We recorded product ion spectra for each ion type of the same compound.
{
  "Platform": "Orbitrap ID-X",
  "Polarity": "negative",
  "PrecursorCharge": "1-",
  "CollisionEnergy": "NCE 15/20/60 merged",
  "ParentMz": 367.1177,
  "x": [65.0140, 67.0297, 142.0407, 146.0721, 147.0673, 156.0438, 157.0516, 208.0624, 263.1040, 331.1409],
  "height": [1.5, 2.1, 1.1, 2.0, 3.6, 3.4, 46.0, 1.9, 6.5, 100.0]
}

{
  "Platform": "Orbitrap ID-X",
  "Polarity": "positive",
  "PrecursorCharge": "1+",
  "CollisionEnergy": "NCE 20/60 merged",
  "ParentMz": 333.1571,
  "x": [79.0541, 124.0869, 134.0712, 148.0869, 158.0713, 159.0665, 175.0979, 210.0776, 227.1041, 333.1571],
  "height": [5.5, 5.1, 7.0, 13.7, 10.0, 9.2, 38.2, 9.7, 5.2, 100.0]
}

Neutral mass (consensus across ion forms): 332.1483 from 367.1177 as [M+Cl]-; 332.1498 from 333.1571 as [M+H]+
Determine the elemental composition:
C17H16N8
Identify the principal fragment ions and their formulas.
from the [M+Cl]- precursor, 331.1409 C17H15N8-, 157.0516 C8H5N4-, 156.0438 C8H4N4-
Predicted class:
Organoheterocyclic compounds > Benzimidazoles
Please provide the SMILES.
c1cc(Nc2cc(C3CC3)[nH]n2)nc(Nc2ccc3nc[nH]c3c2)n1
